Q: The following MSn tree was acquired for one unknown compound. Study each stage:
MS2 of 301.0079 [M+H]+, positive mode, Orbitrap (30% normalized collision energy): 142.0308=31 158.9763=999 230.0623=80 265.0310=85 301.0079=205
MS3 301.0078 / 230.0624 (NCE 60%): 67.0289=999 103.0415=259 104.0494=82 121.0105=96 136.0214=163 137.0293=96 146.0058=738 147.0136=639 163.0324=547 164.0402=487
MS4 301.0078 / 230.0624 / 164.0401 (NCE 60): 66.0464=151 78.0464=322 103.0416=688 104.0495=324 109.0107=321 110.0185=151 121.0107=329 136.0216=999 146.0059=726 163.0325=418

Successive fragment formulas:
C11H11Cl2N4S+, minus Cl2H gives C11H10N4S+
{"formula": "C11H10Cl2N4S", "smiles": "Nc1cc(N)nc(SCc2ccc(Cl)c(Cl)c2)n1"}
